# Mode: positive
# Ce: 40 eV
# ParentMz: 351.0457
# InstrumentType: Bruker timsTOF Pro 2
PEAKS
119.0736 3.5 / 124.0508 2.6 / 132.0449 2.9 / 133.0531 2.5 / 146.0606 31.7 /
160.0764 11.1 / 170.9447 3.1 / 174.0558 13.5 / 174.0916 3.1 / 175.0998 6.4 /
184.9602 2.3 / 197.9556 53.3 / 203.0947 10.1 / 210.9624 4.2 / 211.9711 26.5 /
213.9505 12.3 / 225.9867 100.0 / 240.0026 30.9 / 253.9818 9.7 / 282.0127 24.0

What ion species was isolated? [M+H]+
Monoisotopic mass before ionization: 350.0378
Precursor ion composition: C14H16BrN4O2+
What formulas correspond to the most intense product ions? 225.9867 C9H9BrNO+; 197.9556 C7H5BrNO+; 146.0606 C9H8NO+
m/z 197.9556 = C7H5BrNO+
Neutral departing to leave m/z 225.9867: C5H7N3O
Which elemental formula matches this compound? C14H15BrN4O2
What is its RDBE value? 9
Can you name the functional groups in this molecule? amide; benzene ring; aryl bromide
Any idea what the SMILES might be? CC1CN(C(=O)CCn2ccnn2)c2cc(Br)ccc2O1
